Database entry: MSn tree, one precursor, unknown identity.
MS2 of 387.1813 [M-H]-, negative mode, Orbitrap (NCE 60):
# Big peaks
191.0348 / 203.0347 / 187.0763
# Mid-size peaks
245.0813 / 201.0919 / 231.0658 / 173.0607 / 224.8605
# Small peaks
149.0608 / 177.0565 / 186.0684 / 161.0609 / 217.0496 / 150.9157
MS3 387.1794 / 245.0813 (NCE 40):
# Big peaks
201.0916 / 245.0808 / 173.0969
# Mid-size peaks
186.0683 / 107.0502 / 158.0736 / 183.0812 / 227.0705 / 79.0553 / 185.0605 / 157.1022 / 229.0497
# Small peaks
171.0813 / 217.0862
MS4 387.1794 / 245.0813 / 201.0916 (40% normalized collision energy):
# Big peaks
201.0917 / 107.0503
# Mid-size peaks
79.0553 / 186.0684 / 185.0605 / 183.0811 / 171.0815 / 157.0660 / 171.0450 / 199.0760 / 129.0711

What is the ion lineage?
C22H27O6-, minus C8H14O2 gives C14H13O4-, minus CO2 gives C13H13O2-
- Which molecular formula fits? C22H28O6
- Can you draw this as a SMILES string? COc1c(C)c2c(c(O)c1CC=C(C)CCC=C(C)CCC(=O)O)C(=O)OC2
- Which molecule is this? Mycophenolic acid IV
